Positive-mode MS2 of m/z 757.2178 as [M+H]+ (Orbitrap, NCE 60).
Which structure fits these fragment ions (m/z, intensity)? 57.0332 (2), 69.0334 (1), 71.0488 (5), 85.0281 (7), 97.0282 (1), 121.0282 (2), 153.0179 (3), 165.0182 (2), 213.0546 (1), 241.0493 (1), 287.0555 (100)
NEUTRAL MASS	756.2113
FORMULA	C33H40O20
CLASS	Flavonoids / Flavonoid glycosides
NP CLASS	Shikimates and Phenylpropanoids / Flavonoids / Flavonols
GROUPS	phenol, alcohol, glycoside, benzene ring
SMILES	CC1OC(OC2C(Oc3c(-c4ccc(O)cc4)oc4cc(OC5OC(CO)C(O)C(O)C5O)cc(O)c4c3=O)OC(CO)C(O)C2O)C(O)C(O)C1O
NAME	Kaempferol 3-O-neohesperidoside 7-O-glucoside
REPORTED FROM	Blackstonia perfoliata, Allium ursinum, Allium neapolitanum
